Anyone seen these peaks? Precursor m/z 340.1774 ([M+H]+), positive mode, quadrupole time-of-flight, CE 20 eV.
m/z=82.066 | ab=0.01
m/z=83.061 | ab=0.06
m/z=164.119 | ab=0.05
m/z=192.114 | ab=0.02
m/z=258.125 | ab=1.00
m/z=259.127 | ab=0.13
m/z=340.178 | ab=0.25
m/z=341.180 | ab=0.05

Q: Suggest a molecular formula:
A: C18H21N5O2
Q: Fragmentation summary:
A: 258.125 C14H16N3O2+; 164.119 C9H14N3+; 83.061 C4H7N2+
Q: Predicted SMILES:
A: Cn1ccnc1C1CCCN1CC(=O)N1CC(=O)Nc2ccccc21
